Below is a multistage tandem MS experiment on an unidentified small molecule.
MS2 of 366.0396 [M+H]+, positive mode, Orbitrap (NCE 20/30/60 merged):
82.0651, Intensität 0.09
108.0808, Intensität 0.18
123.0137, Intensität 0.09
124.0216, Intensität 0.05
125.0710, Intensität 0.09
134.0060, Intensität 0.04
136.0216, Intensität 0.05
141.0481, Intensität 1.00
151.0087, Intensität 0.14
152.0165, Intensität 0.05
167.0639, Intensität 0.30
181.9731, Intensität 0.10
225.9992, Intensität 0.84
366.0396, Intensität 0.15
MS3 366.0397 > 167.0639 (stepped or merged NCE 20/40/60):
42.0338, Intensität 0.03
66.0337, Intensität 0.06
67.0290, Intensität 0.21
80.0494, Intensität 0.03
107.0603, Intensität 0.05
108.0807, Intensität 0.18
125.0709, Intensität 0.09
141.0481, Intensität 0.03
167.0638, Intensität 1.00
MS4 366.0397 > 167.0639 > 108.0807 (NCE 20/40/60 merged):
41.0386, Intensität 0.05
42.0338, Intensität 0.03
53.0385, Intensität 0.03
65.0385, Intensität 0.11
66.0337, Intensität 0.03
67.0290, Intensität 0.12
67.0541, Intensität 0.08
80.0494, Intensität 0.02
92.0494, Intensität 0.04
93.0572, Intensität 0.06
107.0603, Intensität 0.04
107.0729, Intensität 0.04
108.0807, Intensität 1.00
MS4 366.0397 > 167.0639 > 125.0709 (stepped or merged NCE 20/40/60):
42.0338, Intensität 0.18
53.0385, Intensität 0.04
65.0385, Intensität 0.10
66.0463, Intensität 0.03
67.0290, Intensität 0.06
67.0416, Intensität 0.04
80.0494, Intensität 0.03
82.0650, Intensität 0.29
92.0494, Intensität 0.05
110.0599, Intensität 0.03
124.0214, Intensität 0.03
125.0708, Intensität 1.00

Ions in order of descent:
C15H16N3O2S3+ -(C7H5NO2S2)-> C8H11N2S+ -(CHNS)-> C7H10N+
What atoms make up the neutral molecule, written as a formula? C15H15N3O2S3. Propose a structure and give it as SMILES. c12ccccc1nc(S(=O)(=O)CCSc1nc(C)cc(C)n1)s2.
